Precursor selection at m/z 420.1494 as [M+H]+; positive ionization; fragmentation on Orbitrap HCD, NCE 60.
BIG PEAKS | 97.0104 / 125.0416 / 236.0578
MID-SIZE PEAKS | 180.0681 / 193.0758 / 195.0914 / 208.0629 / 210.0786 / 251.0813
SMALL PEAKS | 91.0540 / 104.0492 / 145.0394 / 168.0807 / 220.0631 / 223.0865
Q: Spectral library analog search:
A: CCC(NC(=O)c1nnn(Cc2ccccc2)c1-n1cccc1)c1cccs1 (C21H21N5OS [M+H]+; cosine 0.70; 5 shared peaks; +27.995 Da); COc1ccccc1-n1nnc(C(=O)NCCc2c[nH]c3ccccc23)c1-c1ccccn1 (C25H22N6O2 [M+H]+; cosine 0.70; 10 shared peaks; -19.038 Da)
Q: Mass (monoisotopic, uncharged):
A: 419.1416
Q: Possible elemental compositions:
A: C22H21N5O2S (+1.3 ppm), C17H25NO11 (-1.5 ppm), C11H21ClF3N9O3 (+3.2 ppm), C18H27Cl2F4NO (+3.7 ppm), C24H22ClN3O2 (+4.9 ppm); 84 CHNOPSFCl formulas within 5 ppm
Q: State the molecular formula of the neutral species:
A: C22H21N5O2S
Q: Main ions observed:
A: 125.0416 C7H9S+, 97.0104 C5H5S+, 91.0540 C7H7+
Q: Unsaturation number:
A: 15
Q: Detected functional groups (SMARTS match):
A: amide; methoxy; benzene ring; pyridine; thiophene
Q: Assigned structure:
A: CCC(NC(=O)c1nnn(-c2ccccc2OC)c1-c1ccccn1)c1cccs1
